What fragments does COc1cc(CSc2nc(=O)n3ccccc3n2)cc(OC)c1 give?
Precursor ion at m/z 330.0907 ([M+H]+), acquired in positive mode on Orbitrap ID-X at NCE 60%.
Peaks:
91.054 378
93.070 37
95.049 173
105.044 59
108.057 70
121.065 249
136.052 37
151.075 999
